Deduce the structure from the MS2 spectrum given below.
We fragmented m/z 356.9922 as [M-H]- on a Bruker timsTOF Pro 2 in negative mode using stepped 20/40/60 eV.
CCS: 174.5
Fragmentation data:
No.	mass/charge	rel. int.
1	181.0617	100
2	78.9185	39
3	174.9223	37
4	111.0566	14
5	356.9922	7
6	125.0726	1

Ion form [M-H]-; neutral M computed as 356.9922 + 1.0073 = 357.9995.
Elemental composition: C13H15BrN2O3S, +2.2 ppm, RDBE 7.
Assigned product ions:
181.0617 C8H9N2O3-, loss of C5H5BrS
174.9223 C5H4BrS-, loss of C8H10N2O3
111.0566 C5H7N2O-, loss of C8H7BrO2S
78.9185 Br-, loss of C13H14N2O3S; bromide
Confirmed: Cc1csc(C(=O)NC2CC(=O)N(C(C)C)C2=O)c1Br (C13H15BrN2O3S).
